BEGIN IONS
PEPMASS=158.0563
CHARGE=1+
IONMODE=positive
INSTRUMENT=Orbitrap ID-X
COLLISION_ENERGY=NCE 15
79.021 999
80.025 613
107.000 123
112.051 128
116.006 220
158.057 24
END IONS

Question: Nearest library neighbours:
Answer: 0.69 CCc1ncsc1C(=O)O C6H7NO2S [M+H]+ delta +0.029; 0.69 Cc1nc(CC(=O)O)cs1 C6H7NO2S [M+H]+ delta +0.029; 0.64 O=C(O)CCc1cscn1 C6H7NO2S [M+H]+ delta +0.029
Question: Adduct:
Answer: [M+H]+
Question: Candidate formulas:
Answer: C5H7N3O3 (+1.8 ppm), C3H9F2N3S (+3.2 ppm)
Question: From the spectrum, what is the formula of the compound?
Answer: C5H7N3O3
